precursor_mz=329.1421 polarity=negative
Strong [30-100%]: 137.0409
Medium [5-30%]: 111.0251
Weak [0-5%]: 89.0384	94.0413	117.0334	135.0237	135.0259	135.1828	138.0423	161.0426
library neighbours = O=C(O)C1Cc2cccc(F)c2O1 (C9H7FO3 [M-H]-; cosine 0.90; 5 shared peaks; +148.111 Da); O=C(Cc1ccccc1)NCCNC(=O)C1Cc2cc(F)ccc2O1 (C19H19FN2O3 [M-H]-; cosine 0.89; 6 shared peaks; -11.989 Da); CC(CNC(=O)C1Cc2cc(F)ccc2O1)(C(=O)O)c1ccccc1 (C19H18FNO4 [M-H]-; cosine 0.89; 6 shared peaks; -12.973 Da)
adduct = [M-H]-
candidate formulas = C17H19FN4O2 (+0.5 ppm), C12H22N6O3S (+6.0 ppm), C13H25ClF2N2O3 (-8.5 ppm); 48 CHNOPSFCl formulas within 10 ppm
formula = C17H19FN4O2
groups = amide, benzene ring, aryl fluoride
smiles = Cn1c(CNC(=O)C2Cc3cccc(F)c3O2)nnc1C1CCC1
instrument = Bruker timsTOF Pro 2
collision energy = 60 eV
ccs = 183.9
